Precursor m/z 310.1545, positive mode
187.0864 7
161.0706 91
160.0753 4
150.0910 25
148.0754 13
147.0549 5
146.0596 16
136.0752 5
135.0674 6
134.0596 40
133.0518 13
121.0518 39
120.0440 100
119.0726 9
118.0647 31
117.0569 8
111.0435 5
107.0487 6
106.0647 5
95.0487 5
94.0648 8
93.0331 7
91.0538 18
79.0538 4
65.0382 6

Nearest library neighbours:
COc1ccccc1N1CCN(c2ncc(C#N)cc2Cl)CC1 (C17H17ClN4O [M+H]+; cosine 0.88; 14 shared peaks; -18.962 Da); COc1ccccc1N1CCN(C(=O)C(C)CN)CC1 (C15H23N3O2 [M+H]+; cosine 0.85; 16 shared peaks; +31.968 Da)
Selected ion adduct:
[M+H]+
Which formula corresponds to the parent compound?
C18H19N3O2
Exercise: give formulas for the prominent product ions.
161.0706 C9H9N2O+; 134.0596 C8H8NO+; 121.0518 C7H7NO+; 120.0440 C7H6NO+; 118.0647 C8H8N+
What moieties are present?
methoxy, aniline nitrogen, benzene ring, piperazine
Propose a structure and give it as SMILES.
c12ccccc1oc(N1CCN(c3ccccc3OC)CC1)n2
Instrument:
Orbitrap ID-X
Collision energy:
NCE 60
